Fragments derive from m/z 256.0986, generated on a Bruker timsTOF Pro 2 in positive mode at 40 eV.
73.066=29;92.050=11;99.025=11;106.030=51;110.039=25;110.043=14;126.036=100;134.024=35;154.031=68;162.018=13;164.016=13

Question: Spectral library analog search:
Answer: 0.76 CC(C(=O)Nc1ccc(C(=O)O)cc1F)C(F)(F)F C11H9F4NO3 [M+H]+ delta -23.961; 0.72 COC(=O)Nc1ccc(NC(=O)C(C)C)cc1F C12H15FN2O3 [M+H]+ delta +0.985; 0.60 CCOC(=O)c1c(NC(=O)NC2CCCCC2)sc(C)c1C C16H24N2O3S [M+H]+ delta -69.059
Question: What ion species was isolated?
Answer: [M+H]+
Question: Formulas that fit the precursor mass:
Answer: C9H15F2NO5 (-2.0 ppm), C12H14FNO4 (+2.5 ppm), C9H19Cl2N3O (+3.2 ppm), C12H17NO3S (-6.2 ppm), C7H17N3O5S (+9.5 ppm); 18 CHNOPSFCl formulas within 10 ppm
Question: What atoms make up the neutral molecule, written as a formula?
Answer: C12H14FNO4
Question: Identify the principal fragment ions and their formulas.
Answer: 154.031 C7H5FNO2+, 126.036 C6H5FNO+, 73.066 C4H9O+
Question: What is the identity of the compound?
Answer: 3-fluoro-4-(2-methoxybutanamido)benzoic acid
Question: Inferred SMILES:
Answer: CCC(OC)C(=O)Nc1ccc(C(=O)O)cc1F
